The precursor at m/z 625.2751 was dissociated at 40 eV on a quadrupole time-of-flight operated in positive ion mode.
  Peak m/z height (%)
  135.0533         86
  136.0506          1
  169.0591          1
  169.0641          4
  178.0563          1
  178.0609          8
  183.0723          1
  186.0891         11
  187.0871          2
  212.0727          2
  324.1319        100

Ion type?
[2M+Na]+
Composition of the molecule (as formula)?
C16H19N3O3
Give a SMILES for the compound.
Cc1nc(NC(=O)NC2(CO)CCc3ccccc32)oc1C
What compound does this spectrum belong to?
3-(4,5-dimethyl-1,3-oxazol-2-yl)-1-[1-(hydroxymethyl)-2,3-dihydro-1H-inden-1-yl]urea
